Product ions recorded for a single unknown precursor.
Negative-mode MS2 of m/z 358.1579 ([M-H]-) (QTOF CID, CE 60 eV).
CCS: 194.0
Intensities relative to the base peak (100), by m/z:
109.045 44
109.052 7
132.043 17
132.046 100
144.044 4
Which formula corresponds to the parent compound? C19H22FN3O3. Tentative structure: O=C(Cc1ccccc1F)NCC1CC(c2nc(C3CC3)no2)CC1O.
